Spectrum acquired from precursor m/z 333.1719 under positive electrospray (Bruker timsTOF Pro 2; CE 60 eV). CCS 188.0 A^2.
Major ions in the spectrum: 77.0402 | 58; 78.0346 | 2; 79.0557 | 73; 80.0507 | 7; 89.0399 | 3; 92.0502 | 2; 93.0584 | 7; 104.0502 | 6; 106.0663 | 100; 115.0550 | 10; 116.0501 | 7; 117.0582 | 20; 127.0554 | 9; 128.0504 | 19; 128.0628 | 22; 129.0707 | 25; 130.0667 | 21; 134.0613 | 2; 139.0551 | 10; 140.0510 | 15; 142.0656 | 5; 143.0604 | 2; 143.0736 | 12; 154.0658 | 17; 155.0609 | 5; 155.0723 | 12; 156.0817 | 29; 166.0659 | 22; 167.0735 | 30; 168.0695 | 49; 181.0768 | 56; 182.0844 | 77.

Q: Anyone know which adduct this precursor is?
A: [M+H]+
Q: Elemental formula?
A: C20H20N4O
Q: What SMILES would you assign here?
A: c12c(cnn1-c1ccccc1)CN(C(=O)c1cccc(CC)n1)CC2
